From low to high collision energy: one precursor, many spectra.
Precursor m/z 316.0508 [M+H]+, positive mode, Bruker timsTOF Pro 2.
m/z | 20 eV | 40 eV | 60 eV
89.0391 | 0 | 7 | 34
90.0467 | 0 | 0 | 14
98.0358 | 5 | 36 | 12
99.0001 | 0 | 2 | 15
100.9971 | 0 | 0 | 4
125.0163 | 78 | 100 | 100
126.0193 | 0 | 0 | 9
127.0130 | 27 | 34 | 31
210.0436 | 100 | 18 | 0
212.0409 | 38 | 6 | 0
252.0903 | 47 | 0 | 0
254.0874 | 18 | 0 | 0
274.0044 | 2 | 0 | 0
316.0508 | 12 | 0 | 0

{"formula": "C12H14ClN3O3S", "smiles": "CCCn1c(O)nnc1S(=O)(=O)Cc1cccc(Cl)c1"}
